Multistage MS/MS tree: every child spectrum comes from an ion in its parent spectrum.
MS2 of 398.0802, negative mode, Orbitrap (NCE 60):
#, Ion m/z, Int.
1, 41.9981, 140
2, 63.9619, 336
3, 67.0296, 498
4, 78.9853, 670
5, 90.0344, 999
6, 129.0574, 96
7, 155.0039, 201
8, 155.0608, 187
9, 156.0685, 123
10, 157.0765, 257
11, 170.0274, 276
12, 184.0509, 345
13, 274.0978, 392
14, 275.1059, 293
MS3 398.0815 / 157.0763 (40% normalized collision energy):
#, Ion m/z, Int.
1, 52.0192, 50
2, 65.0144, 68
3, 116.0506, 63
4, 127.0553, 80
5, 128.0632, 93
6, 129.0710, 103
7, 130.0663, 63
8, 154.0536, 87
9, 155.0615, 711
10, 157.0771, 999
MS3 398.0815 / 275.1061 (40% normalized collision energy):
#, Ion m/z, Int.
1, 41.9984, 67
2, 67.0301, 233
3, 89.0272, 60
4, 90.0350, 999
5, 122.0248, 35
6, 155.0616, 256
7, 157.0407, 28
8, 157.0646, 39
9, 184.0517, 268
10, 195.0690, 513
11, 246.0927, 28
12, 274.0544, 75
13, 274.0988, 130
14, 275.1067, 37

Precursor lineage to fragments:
C19H16N3O5S-, minus C9H7NO5S gives C10H9N2-
C19H16N3O5S-, minus C2H3O4S gives C17H13N3O-
Adduct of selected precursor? [M-H]-. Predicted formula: C19H17N3O5S. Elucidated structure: c1cc(Cn2cccn2)ccc1C(=O)Nc1cc(C(=O)O)cc(S(C)(=O)=O)c1.
